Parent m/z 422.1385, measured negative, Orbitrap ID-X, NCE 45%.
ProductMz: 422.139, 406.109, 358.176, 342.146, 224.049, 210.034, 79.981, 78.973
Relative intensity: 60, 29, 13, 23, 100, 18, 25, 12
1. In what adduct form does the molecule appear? [M-H]-
2. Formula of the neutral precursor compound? C20H21N7O2S
3. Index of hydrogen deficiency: 14
4. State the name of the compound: VEGFR-2-IN-6
5. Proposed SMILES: Cc1ccc(Nc2nccc(N(C)c3ccc4c(C)[nH]nc4c3)n2)cc1S(N)(=O)=O
